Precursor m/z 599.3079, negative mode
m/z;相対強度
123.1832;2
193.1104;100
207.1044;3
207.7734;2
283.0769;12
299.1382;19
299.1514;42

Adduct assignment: [2M-H]-. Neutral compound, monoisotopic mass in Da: 300.1586. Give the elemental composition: C16H20N4O2. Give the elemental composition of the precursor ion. C32H39N8O4-. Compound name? 3-(4-hydroxyphenyl)-2,2-dimethyl-1-{5H,6H,7H,8H-[1,2,4]triazolo[1,5-a]pyrazin-7-yl}propan-1-one. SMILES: CC(C)(Cc1ccc(O)cc1)C(=O)N1CCn2ncnc2C1. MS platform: Bruker timsTOF Pro 2. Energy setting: stepped 20/40/60 eV. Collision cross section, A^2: 253.3.
